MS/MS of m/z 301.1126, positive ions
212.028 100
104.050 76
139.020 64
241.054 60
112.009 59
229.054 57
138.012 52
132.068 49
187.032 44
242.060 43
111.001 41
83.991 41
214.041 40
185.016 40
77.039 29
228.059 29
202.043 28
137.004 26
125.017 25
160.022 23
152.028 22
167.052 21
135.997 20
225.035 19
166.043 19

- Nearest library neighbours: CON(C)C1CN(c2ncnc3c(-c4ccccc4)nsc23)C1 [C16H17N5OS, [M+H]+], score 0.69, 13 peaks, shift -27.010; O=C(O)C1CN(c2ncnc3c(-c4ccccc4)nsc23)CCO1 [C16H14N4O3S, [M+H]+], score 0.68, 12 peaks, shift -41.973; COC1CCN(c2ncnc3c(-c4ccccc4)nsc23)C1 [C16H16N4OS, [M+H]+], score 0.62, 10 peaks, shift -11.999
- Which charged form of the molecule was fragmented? [M+H]+
- Formulas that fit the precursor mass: C13H23Cl2FO2 (-2.0 ppm), C15H16N4OS (+2.8 ppm), C11H21FO6S (+3.5 ppm), C13H26Cl2OS (-9.4 ppm), C12H12N8O2 (-10.0 ppm); 42 CHNOPSFCl formulas within 10 ppm
- Suggest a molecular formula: C15H16N4OS
- Major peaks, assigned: 241.054 C12H9N4S+; 229.054 C11H9N4S+; 212.028 C11H6N3S+
- SMILES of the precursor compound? CCN(CCO)c1ncnc2c(-c3ccccc3)nsc12
- Known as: 2-[ethyl({3-phenyl-[1,2]thiazolo[4,5-d]pyrimidin-7-yl})amino]ethan-1-ol
- Instrument: Bruker timsTOF Pro 2
- CE: 60 eV
- Collision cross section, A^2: 168.7
